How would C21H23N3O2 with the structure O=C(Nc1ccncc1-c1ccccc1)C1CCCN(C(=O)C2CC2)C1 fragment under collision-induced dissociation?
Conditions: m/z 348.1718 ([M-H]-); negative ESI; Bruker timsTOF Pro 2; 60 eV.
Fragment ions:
MZ  INTENSITY  assignment
83.049  13  C5H7O-
84.045  6  C4H6NO-
85.029  3
110.060  21  C6H8NO-
167.062  69  C11H7N2-
169.077  100  C11H9N2-
